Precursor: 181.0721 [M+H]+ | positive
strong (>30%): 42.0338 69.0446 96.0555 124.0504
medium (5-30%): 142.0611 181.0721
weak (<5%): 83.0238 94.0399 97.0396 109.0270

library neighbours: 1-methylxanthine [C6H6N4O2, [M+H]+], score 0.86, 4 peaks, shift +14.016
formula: C7H8N4O2
class: Purines and purine derivatives
np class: Alkaloids; Pseudoalkaloids; Purine alkaloids
groups: imidazole, pyrimidine
smiles: c1(=O)c2[nH]cnc2n(C)c(=O)n1C
name: theophylline
instrument: Orbitrap ID-X
collision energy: NCE 45%
